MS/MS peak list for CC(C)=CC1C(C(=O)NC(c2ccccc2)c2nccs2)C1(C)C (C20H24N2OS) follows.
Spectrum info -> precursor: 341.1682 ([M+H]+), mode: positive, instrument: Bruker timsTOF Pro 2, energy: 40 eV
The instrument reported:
174.0380 | 100 <C10H8NS+>; 173.0300 | 12 <C10H7NS+>; 151.1124 | 13 <C10H15O+>; 123.1175 | 72 <C9H15+>; 109.0655 | 11 <C7H9O+>; 95.0861 | 14 <C7H11+>; 81.0706 | 50 <C6H9+>; 79.0547 | 9 <C6H7+>
